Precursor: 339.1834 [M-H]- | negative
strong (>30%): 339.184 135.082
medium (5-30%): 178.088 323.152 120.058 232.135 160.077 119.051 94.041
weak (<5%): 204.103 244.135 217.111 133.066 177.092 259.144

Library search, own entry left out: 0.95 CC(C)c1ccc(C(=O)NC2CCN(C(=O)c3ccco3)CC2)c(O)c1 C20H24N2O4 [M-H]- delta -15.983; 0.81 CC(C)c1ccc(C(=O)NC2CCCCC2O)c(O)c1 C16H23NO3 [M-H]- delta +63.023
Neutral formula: C19H24N4O2
Identify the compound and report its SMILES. CC(C)c1ccc(C(=O)NC2CCN(c3cccnn3)CC2)c(O)c1
MS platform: Bruker timsTOF Pro 2
Collision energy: 40 eV
Collision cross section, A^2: 193.6
